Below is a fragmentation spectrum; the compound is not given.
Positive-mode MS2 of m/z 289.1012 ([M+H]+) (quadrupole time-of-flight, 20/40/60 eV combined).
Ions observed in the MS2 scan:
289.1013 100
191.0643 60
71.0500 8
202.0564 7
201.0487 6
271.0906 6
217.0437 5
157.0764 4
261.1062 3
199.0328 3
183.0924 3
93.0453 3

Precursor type [M+H]+; M(neutral) = 289.1012 - 1.0073 = 288.0939 Da.
42 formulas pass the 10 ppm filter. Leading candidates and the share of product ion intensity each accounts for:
C7H18ClFN6OS +1.3 ppm, 69%
C9H15F3N2O5 +2.1 ppm, 84%
C15H16N2O2S +2.3 ppm, 93%
C10H17ClN6S +5.3 ppm, 63%
C8H13FN8OS +7.7 ppm, 85%
Final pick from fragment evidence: C15H16N2O2S, at +2.3 ppm, RDBE 9.
The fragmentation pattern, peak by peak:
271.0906 C15H15N2OS+, loss of water (H2O)
217.0437 C11H9N2OS+, loss of C4H8O
202.0564 C11H10N2S+, loss of C4H7O2
201.0487 C11H9N2S+, loss of C4H8O2
191.0643 C10H11N2S+, loss of C5H6O2
157.0764 C10H9N2+, loss of C5H8O2S
71.0500 C4H7O+, loss of C11H10N2OS
Observed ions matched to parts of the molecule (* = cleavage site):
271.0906 *CCCC(*)C(=O)Nc1cccnc1-c1csc(C)c1
217.0437 *C(=O)Nc1cccnc1-c1csc(C)c1
191.0643 *Nc1cccnc1-c1csc(C)c1
71.0500 *C1CCCO1
Result: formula C15H16N2O2S, SMILES C(=O)(Nc1cccnc1-c1csc(C)c1)C1CCCO1
